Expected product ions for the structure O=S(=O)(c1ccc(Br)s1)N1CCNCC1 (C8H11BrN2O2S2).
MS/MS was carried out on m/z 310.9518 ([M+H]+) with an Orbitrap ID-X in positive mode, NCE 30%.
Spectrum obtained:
44.0492 = 4% C2H6N+;
56.0491 = 21% C3H6N+;
57.0569 = 2% C3H7N+;
58.0647 = 7% C3H8N+;
83.0598 = 32% C4H7N2+;
84.0677 = 12% C4H8N2+;
85.0755 = 100% C4H9N2+;
86.0833 = 36% C4H10N2+;
149.0374 = 53% C4H9N2O2S+;
172.9518 = 3%;
310.9517 = 30% C8H12BrN2O2S2+
